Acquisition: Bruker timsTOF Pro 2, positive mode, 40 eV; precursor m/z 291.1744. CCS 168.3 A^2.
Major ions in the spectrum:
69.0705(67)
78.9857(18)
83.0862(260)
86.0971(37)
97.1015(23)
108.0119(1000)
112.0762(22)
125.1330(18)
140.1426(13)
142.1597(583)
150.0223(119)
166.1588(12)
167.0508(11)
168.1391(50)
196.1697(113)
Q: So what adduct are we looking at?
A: [M+H]+
Q: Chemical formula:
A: C13H26N2O3S
Q: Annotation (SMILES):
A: CC(C)(C)CC1CCCN1C(=O)CCNS(C)(=O)=O
